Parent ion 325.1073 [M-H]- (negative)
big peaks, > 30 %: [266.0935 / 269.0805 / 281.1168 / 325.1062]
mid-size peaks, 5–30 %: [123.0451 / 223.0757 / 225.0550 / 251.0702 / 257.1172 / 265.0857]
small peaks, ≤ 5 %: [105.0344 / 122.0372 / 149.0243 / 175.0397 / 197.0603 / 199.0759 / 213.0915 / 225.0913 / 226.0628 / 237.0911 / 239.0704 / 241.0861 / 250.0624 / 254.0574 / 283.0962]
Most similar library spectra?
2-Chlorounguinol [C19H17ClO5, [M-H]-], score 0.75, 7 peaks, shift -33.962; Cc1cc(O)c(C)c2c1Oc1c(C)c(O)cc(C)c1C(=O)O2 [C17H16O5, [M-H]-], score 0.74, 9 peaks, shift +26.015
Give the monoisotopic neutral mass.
326.1154
Which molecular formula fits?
C19H18O5
Which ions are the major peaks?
281.1168 C18H17O3-, 269.0805 C16H13O4-, 266.0935 C17H14O3-, 265.0857 C17H13O3-, 257.1172 C16H17O3-, 251.0702 C16H11O3-, 225.0550 C14H9O3-, 123.0451 C7H7O2-
Determine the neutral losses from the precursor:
CO2 (carbon dioxide) to 281.1168
Hydrogen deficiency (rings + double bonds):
11
Chemical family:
Phenylpropanoids and polyketides > Depsides and depsidones
Natural-product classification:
Polyketides; Aromatic polyketides
Structure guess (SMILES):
CC=C(C)c1cc(O)c(C)c2c1Oc1cc(O)cc(C)c1C(=O)O2
Title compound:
Unguinol
MS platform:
Orbitrap ID-X, MSn scans merged into one pseudo-MS2
Which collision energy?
NCE 20/30/40/60 merged
